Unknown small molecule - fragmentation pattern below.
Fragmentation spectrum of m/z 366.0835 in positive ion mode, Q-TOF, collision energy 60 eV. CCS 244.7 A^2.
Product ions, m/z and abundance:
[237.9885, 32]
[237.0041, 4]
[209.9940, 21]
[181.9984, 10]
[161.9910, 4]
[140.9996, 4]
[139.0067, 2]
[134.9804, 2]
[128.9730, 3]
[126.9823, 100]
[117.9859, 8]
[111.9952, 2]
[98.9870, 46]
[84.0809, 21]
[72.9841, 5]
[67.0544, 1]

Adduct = [M+H]+
Formula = C14H15ClF3N3O3
Smiles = O=C(NC1CCCCNC1=O)c1cnc(OCC(F)(F)F)c(Cl)c1
